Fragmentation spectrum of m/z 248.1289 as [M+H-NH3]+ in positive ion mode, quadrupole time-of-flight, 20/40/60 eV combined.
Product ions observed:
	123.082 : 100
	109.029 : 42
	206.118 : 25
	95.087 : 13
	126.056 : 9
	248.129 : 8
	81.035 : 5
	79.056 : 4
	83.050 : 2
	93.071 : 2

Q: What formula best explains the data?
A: C14H20N2O3
Q: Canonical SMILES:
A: C(C(N)=O)C1(NC(=O)c2coc(C)c2)CCCCC1
Q: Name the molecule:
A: N-[1-(carbamoylmethyl)cyclohexyl]-5-methylfuran-3-carboxamide
